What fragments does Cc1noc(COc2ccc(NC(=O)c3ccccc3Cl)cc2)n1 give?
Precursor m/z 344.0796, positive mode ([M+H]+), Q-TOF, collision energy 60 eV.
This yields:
low abundance [0-5%]	74.016
less abundant [5-30%]	75.024
abundant [30-100%]	138.995, 111.000
